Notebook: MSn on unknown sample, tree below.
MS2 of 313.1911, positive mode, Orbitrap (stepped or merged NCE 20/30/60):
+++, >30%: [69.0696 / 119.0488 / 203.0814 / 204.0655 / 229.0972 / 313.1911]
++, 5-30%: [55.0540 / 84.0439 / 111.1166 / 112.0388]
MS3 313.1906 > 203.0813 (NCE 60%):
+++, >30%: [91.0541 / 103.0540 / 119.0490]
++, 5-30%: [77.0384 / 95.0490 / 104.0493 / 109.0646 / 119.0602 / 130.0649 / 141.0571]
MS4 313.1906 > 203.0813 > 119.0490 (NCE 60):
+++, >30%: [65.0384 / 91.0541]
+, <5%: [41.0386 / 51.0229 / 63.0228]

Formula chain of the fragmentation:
C19H25N2O2+ -(C8H14)-> C11H11N2O2+ -(C3H4N2O)-> C8H7O+
ADDUCT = [M+H]+
FORMULA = C19H24N2O2
SMILES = c1cc(-c2cc(C(=O)N3C(C)CC(C)CC3C)no2)ccc1C
